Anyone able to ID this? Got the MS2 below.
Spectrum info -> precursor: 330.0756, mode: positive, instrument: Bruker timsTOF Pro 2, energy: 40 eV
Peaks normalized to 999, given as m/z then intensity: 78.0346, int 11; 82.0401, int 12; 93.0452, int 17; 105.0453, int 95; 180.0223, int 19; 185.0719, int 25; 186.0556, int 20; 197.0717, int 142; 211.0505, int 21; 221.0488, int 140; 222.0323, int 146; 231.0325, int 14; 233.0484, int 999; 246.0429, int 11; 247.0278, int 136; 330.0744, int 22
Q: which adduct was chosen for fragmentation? [M+H]+. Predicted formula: C15H12ClN5O2. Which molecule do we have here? N-[2-(2-chlorophenoxy)pyridin-4-yl]-2-(1H-1,2,4-triazol-1-yl)acetamide. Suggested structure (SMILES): O=C(Cn1cncn1)Nc1ccnc(Oc2ccccc2Cl)c1.
